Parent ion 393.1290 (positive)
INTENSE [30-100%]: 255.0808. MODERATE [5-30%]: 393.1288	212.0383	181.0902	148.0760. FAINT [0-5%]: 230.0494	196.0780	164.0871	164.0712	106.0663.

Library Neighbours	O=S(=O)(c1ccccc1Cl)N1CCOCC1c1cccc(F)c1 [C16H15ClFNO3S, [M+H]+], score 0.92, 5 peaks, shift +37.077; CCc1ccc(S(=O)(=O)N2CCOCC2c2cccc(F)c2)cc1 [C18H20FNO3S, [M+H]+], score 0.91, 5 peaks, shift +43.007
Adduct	[M+H]+
Candidate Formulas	C19H21FN2O4S (+2.8 ppm), C12H18F2N8O3S (+6.8 ppm), C19H24ClF3OS (+7.3 ppm), C17H21FN6S2 (-9.2 ppm); 160 CHNOPSFCl formulas within 10 ppm
Formula	C19H21FN2O4S
Fragments	148.0760 C9H10NO+
Groups	amide; sulfonamide; benzene ring; morpholine; aryl fluoride
Smiles	CC(=O)NCc1ccc(S(=O)(=O)N2CCOCC2c2cccc(F)c2)cc1
Name	N-[(4-{[3-(3-fluorophenyl)morpholin-4-yl]sulfonyl}phenyl)methyl]acetamide
Instrument	Bruker timsTOF Pro 2
Collision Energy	20 eV
Ccs	189.6
